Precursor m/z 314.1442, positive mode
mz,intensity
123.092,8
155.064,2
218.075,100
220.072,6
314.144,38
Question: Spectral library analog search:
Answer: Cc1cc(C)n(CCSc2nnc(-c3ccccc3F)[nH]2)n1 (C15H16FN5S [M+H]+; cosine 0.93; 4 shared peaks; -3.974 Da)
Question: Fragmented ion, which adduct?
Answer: [M+H]+
Question: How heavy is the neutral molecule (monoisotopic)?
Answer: 313.1361
Question: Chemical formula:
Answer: C16H19N5S
Question: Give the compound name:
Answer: 3-{[2-(3,5-dimethyl-1H-pyrazol-1-yl)ethyl]sulfanyl}-5-(4-methylphenyl)-4H-1,2,4-triazole
Question: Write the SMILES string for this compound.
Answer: Cc1ccc(-c2nnc(SCCn3nc(C)cc3C)[nH]2)cc1
Question: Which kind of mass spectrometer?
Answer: Bruker timsTOF Pro 2
Question: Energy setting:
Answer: 20 eV
Question: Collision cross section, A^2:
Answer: 174.7
